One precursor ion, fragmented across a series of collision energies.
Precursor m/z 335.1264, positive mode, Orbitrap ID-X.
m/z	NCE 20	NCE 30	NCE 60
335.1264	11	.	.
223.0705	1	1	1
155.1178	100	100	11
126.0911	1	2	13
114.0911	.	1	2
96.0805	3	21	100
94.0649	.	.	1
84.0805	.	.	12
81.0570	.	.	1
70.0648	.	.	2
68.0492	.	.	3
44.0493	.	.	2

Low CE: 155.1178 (C8H15N2O+) most intense. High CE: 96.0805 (C6H10N+) most intense.
What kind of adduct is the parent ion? [M+H]+
Can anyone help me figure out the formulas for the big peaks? 155.1178 C8H15N2O+, 126.0911 C7H12NO+, 96.0805 C6H10N+, 84.0805 C5H10N+
Formula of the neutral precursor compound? C16H19ClN4O2
Report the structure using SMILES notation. CC(=O)NC1CCCN(Cc2nc(-c3ccc(Cl)cc3)no2)C1
